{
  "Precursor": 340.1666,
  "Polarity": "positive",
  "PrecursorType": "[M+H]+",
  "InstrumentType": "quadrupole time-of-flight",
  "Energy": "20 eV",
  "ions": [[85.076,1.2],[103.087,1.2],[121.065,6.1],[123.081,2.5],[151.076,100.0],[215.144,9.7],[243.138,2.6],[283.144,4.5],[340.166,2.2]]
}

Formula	C19H21N3O3
Smiles	COc1ccc(OC)c(CN(C)C(=O)c2nc(C)n3ccccc23)c1
